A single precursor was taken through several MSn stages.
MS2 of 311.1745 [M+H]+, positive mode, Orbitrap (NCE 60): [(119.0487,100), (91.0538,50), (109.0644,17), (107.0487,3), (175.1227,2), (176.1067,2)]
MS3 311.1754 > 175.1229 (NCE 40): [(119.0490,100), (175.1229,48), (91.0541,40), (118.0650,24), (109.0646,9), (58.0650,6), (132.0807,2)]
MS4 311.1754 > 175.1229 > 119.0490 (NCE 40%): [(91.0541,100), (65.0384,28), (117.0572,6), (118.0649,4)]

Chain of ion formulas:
C19H23N2O2+ -(C8H8O2)-> C11H15N2+
Formula: C19H22N2O2
Smiles: Cc1ccccc1C(=O)NCC(C)NC(=O)c1ccccc1C
